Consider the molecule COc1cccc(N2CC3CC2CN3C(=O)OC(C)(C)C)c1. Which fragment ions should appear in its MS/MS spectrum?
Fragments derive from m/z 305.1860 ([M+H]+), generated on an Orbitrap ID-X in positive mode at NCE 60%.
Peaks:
56.0492: 0.15 (C3H6N+) / 80.0490: 0.40 (C5H6N+) / 82.0647: 1.00 (C5H8N+) / 136.0752: 0.21 (C8H10NO+) / 147.0674: 0.20 (C9H9NO+) / 162.0909: 0.16 (C10H12NO+) / 173.0832: 0.17 (C11H11NO+) / 188.1065: 0.53 (C12H14NO+)
